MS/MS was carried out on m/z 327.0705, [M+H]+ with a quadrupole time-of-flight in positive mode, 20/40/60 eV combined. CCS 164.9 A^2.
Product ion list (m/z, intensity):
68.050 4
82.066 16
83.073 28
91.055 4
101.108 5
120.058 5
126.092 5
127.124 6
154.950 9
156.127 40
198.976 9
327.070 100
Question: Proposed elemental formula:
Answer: C14H19BrN2O2
Question: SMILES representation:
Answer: CC(Oc1ccc(Br)cc1)C(=O)N1CCC(CN)C1
